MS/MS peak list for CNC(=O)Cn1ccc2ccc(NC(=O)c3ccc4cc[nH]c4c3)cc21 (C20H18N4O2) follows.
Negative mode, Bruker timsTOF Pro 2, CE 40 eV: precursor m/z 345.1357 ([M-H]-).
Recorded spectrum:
strong (>30%): 116.0511
medium (5-30%): 288.1156 115.0430 157.0412 286.0992 130.0541
weak (<5%): 143.0606
Ion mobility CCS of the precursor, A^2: 177.4
